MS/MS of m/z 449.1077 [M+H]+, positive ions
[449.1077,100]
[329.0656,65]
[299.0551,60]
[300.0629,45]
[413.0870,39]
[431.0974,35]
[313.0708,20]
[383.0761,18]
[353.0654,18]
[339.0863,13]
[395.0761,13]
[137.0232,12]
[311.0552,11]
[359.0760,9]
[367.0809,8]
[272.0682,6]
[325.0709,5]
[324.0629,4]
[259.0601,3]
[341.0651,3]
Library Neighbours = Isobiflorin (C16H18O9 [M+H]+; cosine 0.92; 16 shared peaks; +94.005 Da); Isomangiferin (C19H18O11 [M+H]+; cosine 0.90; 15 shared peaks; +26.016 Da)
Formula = C21H20O11
Fragments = 329.0656 C17H13O7+, 300.0629 C16H12O6+, 299.0551 C16H11O6+
Class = Flavonoids / Flavonoid glycosides
Np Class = Shikimates and Phenylpropanoids; Flavonoids
Smiles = O=c1cc(-c2ccc(O)c(O)c2)oc2c(C3OC(CO)C(O)C(O)C3O)c(O)cc(O)c12
Name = Orientin
Reported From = Passiflora incarnata, Vitex polygama, Trollius chinensis and others
Instrument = Orbitrap ID-X
Collision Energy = NCE 20/30/60 merged
